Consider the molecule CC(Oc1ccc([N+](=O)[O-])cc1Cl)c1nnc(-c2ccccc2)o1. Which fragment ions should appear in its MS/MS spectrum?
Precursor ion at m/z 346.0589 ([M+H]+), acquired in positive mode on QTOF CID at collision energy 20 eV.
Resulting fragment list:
strong (>30%): 174.0795
medium (5-30%): 105.0335 173.0715 346.0591
weak (<5%): 117.0701
